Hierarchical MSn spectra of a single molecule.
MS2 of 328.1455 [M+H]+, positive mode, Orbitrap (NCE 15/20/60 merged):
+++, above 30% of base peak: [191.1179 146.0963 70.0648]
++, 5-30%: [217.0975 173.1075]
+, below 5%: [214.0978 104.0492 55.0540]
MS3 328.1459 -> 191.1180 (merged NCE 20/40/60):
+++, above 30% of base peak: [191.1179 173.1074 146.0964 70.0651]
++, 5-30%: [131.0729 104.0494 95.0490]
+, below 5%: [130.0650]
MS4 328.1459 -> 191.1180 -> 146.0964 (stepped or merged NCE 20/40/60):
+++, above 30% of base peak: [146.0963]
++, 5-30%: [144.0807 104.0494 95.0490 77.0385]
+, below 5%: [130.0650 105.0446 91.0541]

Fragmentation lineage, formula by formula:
C18H19FN3O2+ -(C7H4FNO)-> C11H15N2O+ -(CH3NO)-> C10H12N+
{"formula": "C18H18FN3O2", "smiles": "O=C(Nc1cccc(F)c1)NC1CCCN(c2ccccc2)C1=O"}
